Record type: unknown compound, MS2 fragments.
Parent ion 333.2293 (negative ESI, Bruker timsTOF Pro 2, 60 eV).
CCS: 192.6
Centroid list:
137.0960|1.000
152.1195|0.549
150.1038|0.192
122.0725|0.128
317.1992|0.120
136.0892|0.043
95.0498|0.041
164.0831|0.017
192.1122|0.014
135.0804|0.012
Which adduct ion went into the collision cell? [M-H]-
What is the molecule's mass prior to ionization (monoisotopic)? 334.2369
Precursor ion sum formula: C18H29N4O2-
Top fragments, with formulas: 317.1992 C17H25N4O2-, 152.1195 C8H14N3-, 150.1038 C8H12N3-, 137.0960 C9H13O-, 136.0892 C7H10N3-, 122.0725 C6H8N3-, 95.0498 C6H7O-
Formula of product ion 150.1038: C8H12N3-
Assigned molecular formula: C18H30N4O2
What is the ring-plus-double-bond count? 6
Identity: N-(3-tert-butyl-1-methyl-1H-pyrazol-5-yl)-2-(octahydro-2H-1,4-benzoxazin-4-yl)acetamide
Can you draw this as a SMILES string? Cn1nc(C(C)(C)C)cc1NC(=O)CN1CCOC2CCCCC21
